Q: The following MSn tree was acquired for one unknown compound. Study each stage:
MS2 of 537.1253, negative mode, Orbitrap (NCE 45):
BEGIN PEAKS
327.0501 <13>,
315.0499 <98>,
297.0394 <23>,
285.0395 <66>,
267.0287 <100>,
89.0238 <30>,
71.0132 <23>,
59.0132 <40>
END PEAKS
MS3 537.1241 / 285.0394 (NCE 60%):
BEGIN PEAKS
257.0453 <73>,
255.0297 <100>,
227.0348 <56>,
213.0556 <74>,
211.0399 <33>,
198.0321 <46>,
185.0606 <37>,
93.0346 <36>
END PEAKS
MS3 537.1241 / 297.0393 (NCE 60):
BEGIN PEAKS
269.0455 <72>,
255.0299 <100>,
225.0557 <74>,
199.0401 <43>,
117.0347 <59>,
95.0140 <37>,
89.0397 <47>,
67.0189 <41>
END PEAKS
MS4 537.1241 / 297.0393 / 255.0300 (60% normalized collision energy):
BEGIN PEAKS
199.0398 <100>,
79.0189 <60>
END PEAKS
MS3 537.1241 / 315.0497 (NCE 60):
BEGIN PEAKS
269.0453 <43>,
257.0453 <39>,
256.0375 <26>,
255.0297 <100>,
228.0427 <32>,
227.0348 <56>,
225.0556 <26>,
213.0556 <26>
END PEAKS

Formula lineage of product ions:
C24H25O14-, minus C9H16O8 gives C15H9O6-
C24H25O14-, minus C8H16O8 gives C16H9O6-, minus C2H2O gives C14H7O5-
C24H25O14-, minus C8H14O7 gives C16H11O7-
Which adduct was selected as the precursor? [M-H]-. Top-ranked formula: C24H26O14. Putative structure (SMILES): O=c1c2cc(O)ccc2oc2cc(O)c(C3OC(CO)C(O)C(O)C3OC3OCC(O)(CO)C3O)c(O)c12. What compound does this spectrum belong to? Sibiricaxanthone B.
